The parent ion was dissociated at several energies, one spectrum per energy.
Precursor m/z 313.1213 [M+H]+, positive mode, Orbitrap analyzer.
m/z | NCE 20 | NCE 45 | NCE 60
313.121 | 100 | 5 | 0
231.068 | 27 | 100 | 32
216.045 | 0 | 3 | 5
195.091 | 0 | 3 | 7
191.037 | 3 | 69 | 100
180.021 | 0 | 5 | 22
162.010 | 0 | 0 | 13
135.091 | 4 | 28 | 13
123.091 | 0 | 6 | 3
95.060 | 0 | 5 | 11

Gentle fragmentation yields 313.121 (C17H18ClN4+) as the main ion, while stronger fragmentation makes 191.037 (C10H8ClN2+) the main ion.
Formula: C17H17ClN4
Smiles: Cc1cnn(CC2CN(c3ccc4cc(Cl)ccc4n3)C2)c1
